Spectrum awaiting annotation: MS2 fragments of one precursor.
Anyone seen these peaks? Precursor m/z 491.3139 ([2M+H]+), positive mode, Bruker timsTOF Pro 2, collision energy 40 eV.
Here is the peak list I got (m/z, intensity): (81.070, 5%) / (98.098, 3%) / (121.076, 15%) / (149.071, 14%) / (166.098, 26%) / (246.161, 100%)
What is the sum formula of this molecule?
C14H19N3O
Annotated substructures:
amide; pyrazole
Q: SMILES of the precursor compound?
O=C(NC1CC2CC2C1)C1CCc2cn[nH]c2C1
